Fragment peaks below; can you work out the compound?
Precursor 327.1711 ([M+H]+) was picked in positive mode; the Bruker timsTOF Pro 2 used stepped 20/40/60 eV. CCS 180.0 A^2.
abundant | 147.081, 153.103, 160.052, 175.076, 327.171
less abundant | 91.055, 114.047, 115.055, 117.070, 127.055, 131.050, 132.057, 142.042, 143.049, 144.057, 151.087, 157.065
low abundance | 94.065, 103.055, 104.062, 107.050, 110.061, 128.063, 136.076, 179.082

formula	C19H22N2O3
smiles	c1cc(C2CC2C(=O)N2CCC(c3ncco3)CC2)ccc1OC
name	rac-1-[(1R,2R)-2-(4-methoxyphenyl)cyclopropanecarbonyl]-4-(1,3-oxazol-2-yl)piperidine
